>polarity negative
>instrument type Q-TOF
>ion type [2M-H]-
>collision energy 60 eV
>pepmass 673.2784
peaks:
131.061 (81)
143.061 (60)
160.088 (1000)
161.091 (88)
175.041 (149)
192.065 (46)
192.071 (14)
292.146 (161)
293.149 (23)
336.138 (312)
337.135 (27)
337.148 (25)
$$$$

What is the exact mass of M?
337.1426
So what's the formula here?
C19H19N3O3
Formula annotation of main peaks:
292.146 C18H18N3O-, 175.041 C10H7O3-, 160.088 C9H10N3-, 143.061 C9H7N2-, 131.061 C8H7N2-
Q: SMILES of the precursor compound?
O=C(CCc1ccc(C(=O)O)cc1)NCCc1nc2ccccc2[nH]1
